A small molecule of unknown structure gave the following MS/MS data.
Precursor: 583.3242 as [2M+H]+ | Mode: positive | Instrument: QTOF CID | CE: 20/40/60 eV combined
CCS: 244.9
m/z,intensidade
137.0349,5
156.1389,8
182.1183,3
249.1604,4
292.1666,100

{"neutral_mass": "291.1583", "precursor_ion": "C30H43N6O6+", "fragments": "292.1666 C15H22N3O3+; 249.1604 C14H21N2O2+; 182.1183 C10H16NO2+; 156.1389 C9H18NO+; 137.0349 C6H5N2O2+", "formula": "C15H21N3O3", "rdbe": "7", "groups": "amide, pyrrolidine", "smiles": "CC1N(C(=O)c2cc(C(N)=O)c[nH]2)CCC12CCOCC2", "name": "5-{1-methyl-8-oxa-2-azaspiro[4.5]decane-2-carbonyl}-1H-pyrrole-3-carboxamide"}
